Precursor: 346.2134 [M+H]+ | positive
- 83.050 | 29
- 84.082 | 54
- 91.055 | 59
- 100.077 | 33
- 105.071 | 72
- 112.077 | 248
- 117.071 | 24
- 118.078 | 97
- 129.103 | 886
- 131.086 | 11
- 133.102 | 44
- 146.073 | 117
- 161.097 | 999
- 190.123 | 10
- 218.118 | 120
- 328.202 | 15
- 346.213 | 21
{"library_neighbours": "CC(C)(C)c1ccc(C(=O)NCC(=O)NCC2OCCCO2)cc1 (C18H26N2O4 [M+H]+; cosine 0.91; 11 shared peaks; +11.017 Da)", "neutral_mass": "345.2052", "formula": "C19H27N3O3", "fragments": "218.118 C13H16NO2+; 161.097 C11H13O+; 129.103 C6H13N2O+; 118.078 C9H10+; 112.077 C6H10NO+", "smiles": "CC1CN(C(=O)CNC(=O)c2ccc(C(C)(C)C)cc2)CC1C(N)=O", "instrument": "Bruker timsTOF Pro 2", "collision_energy": "20/40/60 eV combined", "ccs": "194.2"}
